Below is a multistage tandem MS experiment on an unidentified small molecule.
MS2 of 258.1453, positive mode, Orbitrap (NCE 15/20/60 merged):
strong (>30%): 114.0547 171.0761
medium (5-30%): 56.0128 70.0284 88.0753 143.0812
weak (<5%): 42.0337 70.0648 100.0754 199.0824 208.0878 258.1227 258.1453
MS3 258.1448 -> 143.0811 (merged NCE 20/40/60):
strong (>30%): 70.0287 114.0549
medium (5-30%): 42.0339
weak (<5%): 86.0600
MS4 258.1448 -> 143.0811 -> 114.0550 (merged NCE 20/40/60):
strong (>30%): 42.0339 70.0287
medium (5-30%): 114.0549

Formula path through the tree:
C11H20N3O4+ -(C5H9NO2)-> C6H11N2O2+ -(CH3N)-> C5H8NO2+
1. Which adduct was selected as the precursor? [M+H]+
2. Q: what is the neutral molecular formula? C11H19N3O4
3. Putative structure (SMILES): O=C(CNC(=O)N1CCOCC1)N1CCOCC1
